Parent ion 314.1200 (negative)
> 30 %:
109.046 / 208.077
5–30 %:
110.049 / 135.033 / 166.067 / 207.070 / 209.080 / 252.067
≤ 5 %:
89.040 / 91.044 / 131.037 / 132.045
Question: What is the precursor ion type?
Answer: [M-H]-
Question: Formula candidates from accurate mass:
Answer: C18H18FNO3 (+0.6 ppm), C21H17NO2 (+4.3 ppm), C13H18F5NO2 (+4.8 ppm), C14H14FN7O (+9.2 ppm); 43 CHNOPSFCl formulas within 10 ppm
Question: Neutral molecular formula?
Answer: C18H18FNO3
Question: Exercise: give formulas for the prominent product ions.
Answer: 252.067 C15H10NO3-, 208.077 C14H10NO-, 135.033 C7H5NO2-, 131.037 C8H5NO-, 109.046 C7H6F-
Question: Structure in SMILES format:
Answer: CC(C)OC(=O)c1ccc(NC(=O)Cc2ccccc2F)cc1
Question: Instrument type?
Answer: Bruker timsTOF Pro 2
Question: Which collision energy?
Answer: 40 eV
Question: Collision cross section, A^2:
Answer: 183.9
